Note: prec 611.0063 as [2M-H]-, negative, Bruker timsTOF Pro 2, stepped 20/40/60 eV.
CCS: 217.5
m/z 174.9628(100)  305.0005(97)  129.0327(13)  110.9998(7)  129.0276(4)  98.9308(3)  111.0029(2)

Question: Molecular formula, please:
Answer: C10H11ClN2O5S
Question: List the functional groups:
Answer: carboxylic acid, amide, sulfonamide, benzene ring, aryl chloride
Question: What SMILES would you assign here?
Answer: c1cccc(S(=O)(=O)NCC(=O)NCC(=O)O)c1Cl
Question: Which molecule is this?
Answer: 2-[2-(2-chlorobenzenesulfonamido)acetamido]acetic acid
